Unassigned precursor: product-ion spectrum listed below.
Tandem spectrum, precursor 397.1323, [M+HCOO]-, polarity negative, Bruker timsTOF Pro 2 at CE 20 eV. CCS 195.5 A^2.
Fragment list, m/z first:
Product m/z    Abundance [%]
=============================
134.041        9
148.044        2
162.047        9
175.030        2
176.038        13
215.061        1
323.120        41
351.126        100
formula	C19H17FN4O2
smiles	c1(-n2cc(C(=O)NC3CCOc4c(C)cccc43)nn2)ccc(F)cc1
name	1-(4-fluorophenyl)-N-[(4R)-8-methyl-3,4-dihydro-2H-1-benzopyran-4-yl]-1H-1,2,3-triazole-4-carboxamide
